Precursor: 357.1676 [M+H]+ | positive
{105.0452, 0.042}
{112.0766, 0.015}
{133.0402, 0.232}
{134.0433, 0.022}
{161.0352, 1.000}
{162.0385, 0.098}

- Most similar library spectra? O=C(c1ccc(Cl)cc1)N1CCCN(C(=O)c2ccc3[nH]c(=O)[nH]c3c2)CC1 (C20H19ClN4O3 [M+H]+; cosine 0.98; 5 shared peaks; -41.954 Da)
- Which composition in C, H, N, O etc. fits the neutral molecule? C17H20N6O3
- Exercise: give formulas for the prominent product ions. 161.0352 C8H5N2O2+, 133.0402 C7H5N2O+, 105.0452 C6H5N2+
- m/z 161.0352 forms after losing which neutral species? C9H16N4O
- List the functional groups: amide, benzene ring, piperidine, imidazole
- Canonical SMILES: CN(C)c1noc(C2CCN(C(=O)c3ccc4[nH]c(=O)[nH]c4c3)CC2)n1
- What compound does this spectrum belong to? 5-{4-[3-(dimethylamino)-1,2,4-oxadiazol-5-yl]piperidine-1-carbonyl}-2,3-dihydro-1H-1,3-benzodiazol-2-one
- Which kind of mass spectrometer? Bruker timsTOF Pro 2
- Which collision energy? 40 eV
- CCS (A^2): 192.1
